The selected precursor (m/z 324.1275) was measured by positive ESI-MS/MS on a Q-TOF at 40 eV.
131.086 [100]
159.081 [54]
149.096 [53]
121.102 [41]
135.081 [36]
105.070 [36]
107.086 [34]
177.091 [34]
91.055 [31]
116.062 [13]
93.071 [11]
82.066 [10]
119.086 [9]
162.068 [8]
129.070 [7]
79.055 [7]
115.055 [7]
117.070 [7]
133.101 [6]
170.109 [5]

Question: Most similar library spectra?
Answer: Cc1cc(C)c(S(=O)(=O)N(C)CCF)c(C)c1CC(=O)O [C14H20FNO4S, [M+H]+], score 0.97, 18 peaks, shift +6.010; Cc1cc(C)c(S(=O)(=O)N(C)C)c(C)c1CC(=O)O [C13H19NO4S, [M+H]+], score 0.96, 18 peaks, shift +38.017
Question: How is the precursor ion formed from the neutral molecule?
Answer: [M+H]+
Question: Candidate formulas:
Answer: C16H21NO4S (+3.4 ppm), C15H24Cl2FNO (-5.2 ppm), C11H19F2N5O2S (-7.8 ppm), C8H20ClF2N5O4 (+9.4 ppm); 44 CHNOPSFCl formulas within 10 ppm
Question: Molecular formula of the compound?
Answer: C16H21NO4S
Question: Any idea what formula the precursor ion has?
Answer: C16H22NO4S+
Question: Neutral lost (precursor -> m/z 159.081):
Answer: C5H11NO3S
Question: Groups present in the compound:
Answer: carboxylic acid, sulfonamide, benzene ring, alkyne
Question: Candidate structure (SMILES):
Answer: CC#CCN(C)S(=O)(=O)c1c(C)cc(C)c(CC(=O)O)c1C
